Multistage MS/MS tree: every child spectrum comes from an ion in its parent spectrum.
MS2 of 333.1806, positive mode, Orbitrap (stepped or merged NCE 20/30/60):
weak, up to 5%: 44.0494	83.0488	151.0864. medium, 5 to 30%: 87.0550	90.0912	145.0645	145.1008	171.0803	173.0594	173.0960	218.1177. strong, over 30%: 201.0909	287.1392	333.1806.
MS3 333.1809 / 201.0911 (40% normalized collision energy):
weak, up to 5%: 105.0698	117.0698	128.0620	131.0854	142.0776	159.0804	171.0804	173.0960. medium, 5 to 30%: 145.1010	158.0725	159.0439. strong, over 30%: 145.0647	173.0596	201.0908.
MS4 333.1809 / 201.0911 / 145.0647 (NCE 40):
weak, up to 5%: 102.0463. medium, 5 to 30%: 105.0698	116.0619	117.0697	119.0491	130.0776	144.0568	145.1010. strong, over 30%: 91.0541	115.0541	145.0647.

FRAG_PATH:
C18H25N2O4+, minus C5H12N2O2 gives C13H13O2+, minus C3H4O gives C10H9O+
Question: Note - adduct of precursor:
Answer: [M+H]+
Question: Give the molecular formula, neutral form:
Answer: C18H24N2O4
Question: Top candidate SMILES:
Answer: CCOCCN1C(=O)NC2c3cc(C)ccc3OC13CCCOC23
